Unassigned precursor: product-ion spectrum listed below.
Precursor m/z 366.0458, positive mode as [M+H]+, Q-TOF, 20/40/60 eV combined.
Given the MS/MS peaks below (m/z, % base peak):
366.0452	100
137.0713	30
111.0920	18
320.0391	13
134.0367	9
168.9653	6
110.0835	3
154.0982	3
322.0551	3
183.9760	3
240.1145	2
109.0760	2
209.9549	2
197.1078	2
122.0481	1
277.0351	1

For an [M+H]+ ion, the uncharged species has mass 366.0458 - 1.0073 = 365.0385 Da.
Allowing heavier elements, C15H16BrN3O3 fits at +2.8 ppm (RDBE 9).
Working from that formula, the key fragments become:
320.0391 C14H15BrN3O+, loss of formic acid (or H2O + CO) (CH2O2)
168.9653 C7H6Br+, loss of C8H11N3O3
154.0982 C7H12N3O+, loss of C8H5BrO2
137.0713 C7H9N2O+, loss of C8H8BrNO2
134.0367 C6H4N3O+, loss of C9H13BrO2
111.0920 C6H11N2+, loss of C9H6BrNO3
110.0835 C6H10N2+, loss of C9H7BrNO3
Pieces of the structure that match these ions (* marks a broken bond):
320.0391 *C(NC(=O)c1c(C)nn(C)c1C)c1ccccc1Br
168.9653 *C(*)c1ccccc1Br
154.0982 *NC(=O)c1c(C)nn(C)c1C
137.0713 *C(=O)c1c(C)nn(C)c1C
Note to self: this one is Cc1nn(C)c(C)c1C(=O)NC(C(=O)O)c1ccccc1Br, C15H16BrN3O3.
